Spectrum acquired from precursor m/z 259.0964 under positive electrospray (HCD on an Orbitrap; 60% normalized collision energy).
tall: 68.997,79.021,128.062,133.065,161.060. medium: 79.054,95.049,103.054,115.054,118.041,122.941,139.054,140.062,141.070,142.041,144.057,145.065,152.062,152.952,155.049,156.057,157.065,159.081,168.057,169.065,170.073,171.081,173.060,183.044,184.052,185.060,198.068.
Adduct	[M+H]+
Neutral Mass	258.0892
Formula	C15H14O4
Fragments	184.052 C12H8O2+, 171.081 C12H11O+, 169.065 C12H9O+, 133.065 C9H9O+, 118.041 C8H6O+
Class	Phenylpropanoids and polyketides / Kavalactones
Np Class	Shikimates and Phenylpropanoids / Styrylpyrones / Kavalactones and derivatives
Smiles	COc1ccc(C=Cc2cc(OC)cc(=O)o2)cc1
Name	Yangonin
Main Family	Piperaceae
